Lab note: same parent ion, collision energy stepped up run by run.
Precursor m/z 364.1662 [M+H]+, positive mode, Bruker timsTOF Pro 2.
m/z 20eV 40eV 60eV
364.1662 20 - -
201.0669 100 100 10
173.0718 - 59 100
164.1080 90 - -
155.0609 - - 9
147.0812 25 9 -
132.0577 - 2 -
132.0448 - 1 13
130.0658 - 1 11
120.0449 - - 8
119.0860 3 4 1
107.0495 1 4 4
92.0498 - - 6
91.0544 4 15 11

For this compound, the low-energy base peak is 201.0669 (C11H9N2O2+) and the high-energy base peak is 173.0718 (C10H9N2O+).
formula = C21H21N3O3
smiles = O=C(CCc1nc2ccccc2c(=O)[nH]1)N1CC(COc2ccccc2)C1
